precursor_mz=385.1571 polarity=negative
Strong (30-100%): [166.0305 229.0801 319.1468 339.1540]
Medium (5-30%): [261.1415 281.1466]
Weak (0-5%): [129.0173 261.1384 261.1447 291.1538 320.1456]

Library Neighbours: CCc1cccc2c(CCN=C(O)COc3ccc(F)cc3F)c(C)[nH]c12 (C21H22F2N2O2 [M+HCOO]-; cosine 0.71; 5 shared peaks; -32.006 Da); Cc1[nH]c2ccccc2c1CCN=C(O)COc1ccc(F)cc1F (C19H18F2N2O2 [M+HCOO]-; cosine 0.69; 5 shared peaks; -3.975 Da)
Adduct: [M+HCOO]-
Candidate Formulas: C12H23ClF2N6O (-0.3 ppm), C11H24N4O8 (-1.5 ppm), C17H22F2N2O3 (-2.8 ppm), C15H22ClFN6 (+3.1 ppm), C16H30Cl2O3 (+5.0 ppm); 43 CHNOPSFCl formulas within 10 ppm
Formula: C17H22F2N2O3
Neutral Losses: CH2O2 (formic acid from the adduct) to 339.1540
Rdbe: 7
Smiles: Fc1ccc(F)cc1OCC(=O)NCCNC(=O)C1CCCCC1
Instrument: Bruker timsTOF Pro 2
Collision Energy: 20 eV
Ccs: 192.6
